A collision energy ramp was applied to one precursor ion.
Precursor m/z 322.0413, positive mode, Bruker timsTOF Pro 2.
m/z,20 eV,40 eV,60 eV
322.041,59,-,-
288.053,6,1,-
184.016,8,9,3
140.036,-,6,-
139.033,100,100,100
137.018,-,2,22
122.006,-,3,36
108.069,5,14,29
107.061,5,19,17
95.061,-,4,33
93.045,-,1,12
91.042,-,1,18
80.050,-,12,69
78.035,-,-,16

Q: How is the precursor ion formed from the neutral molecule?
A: [M+H]+
Q: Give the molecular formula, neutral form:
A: C10H10F3N5S2
Q: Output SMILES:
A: Nc1cccc(CSc2nnc(NCC(F)(F)F)s2)n1
